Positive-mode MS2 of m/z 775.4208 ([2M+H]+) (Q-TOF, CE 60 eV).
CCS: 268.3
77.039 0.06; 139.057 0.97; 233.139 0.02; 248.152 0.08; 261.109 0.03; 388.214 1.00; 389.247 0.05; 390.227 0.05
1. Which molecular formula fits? C20H26FN5O2
2. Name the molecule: 4-[(3R)-3-{[(3-fluoro-4-methoxyphenyl)methyl]amino}pyrrolidin-1-yl]-N,5,6-trimethylpyrimidine-2-carboxamide
3. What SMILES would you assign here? CNC(=O)c1nc(C)c(C)c(N2CCC(NCc3ccc(OC)c(F)c3)C2)n1
